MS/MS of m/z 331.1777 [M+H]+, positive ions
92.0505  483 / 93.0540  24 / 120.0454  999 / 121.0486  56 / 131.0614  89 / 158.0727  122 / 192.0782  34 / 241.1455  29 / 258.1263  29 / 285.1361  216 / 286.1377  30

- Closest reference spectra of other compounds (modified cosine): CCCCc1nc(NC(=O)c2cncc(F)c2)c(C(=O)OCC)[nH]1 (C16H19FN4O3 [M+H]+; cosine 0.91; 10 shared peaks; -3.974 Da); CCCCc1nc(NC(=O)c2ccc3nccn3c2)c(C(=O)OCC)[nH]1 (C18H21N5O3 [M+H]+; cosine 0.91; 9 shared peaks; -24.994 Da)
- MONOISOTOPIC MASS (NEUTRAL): 330.1692
- Formulas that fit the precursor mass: C15H27N2O4P (-1.3 ppm), C17H22N4O3 (+3.7 ppm), C17H30O2S2 (+5.2 ppm), C10H27FN6OS2 (+9.8 ppm), C11H27FN4O4S (-9.9 ppm); 38 CHNOPSFCl formulas within 10 ppm
- Give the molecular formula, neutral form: C17H22N4O3
- Losses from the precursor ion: C2H6O (ethanol) to 285.1361
- Predicted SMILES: c1(C(=O)Nc2nc(CCCC)[nH]c2C(=O)OCC)cncc(C)c1
- Instrument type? Bruker timsTOF Pro 2
- Which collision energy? 40 eV
